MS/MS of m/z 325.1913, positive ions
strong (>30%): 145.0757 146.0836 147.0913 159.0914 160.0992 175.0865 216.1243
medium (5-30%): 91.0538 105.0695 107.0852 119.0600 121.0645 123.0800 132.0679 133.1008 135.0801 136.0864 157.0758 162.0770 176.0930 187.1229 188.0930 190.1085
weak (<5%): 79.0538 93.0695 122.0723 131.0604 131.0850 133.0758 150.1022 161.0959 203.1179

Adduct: [M+H]+
Neutral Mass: 324.1838
Candidate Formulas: C12H26ClFN6O (-0.1 ppm), C20H24N2O2 (+0.8 ppm), C12H28N4O4S (+2.8 ppm), C19H29ClO2 (-4.9 ppm); 15 CHNOPSFCl formulas within 5 ppm
Formula: C20H24N2O2
Smiles: CCc1nc2ccccc2n1CC(O)COc1ccc(C)c(C)c1
Instrument: Orbitrap ID-X
Collision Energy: NCE 60%
